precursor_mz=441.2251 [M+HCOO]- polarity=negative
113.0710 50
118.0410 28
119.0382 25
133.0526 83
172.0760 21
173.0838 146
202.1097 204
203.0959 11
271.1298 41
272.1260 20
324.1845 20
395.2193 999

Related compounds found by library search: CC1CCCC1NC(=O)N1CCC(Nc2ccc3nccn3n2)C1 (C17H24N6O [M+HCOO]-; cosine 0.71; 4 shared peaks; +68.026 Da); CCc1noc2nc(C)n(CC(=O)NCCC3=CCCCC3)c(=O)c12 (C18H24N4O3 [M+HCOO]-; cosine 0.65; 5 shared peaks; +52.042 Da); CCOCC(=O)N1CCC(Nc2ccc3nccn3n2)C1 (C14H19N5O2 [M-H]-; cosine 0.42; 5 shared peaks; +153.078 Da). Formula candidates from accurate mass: C17H33FN2O7 (-0.7 ppm), C21H28N6O2 (-1.2 ppm), C18H37FN2O2S2 (-2.9 ppm); 56 CHNOPSFCl formulas within 10 ppm. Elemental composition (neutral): C21H28N6O2. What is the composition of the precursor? C22H29N6O4-. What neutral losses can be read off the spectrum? CH2O2 (formic acid from the adduct) to 395.2193. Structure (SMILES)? O=C(C1CCCC1)N1CCCC1C(=O)N1CCC(Nc2ccc3nccn3n2)C1. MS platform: Bruker timsTOF Pro 2. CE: 20/40/60 eV combined. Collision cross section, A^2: 213.8.
